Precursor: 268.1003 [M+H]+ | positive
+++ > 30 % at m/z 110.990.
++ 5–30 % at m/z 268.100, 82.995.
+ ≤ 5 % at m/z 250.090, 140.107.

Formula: C13H17NO3S
Fragments: 250.090 C13H16NO2S+; 110.990 C5H3OS+; 82.995 C4H3S+
Neutral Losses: H2O (water) to 250.090
Groups: carboxylic acid, amide, piperidine, thiophene
Smiles: O=C(O)CCC1CCCN(C(=O)c2ccsc2)C1
Instrument: Bruker timsTOF Pro 2
Collision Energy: 20/40/60 eV combined
Ccs: 156.9
